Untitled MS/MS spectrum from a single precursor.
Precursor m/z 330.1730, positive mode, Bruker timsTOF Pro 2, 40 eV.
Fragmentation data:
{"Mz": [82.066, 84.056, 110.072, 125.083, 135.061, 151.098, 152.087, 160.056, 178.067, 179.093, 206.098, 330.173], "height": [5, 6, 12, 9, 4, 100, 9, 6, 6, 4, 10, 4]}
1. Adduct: [M+H]+
2. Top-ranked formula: C17H20FN5O
3. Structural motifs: amide; tertiary amine; benzene ring; aryl fluoride
4. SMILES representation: Cc1nnc2n1CC(C(=O)N1CCc3cc(F)ccc3C1)N(C)C2
